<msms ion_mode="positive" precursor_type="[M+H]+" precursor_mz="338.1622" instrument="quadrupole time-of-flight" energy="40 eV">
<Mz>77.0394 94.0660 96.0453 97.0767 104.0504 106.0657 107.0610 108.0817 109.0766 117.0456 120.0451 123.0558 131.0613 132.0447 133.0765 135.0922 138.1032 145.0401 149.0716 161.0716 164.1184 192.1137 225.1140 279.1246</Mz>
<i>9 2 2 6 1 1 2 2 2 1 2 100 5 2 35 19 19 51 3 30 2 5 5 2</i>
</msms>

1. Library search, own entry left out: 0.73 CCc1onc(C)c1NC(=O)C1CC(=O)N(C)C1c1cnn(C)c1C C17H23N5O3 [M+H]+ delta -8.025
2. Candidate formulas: C18H19N5O2 (+3.1 ppm), C14H24FNO7 (+3.7 ppm), C10H23N7O4S (+5.0 ppm), C13H20ClN9 (+5.6 ppm), C13H17F2N9 (-7.6 ppm); 35 CHNOPSFCl formulas within 10 ppm
3. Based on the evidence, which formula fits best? C18H19N5O2
4. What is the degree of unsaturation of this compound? 12
5. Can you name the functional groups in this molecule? lactam, benzene ring, pyrazole
6. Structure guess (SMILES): n1(C)ncc(C2C(c3nc(-c4ccccc4)no3)CC(=O)N2C)c1C
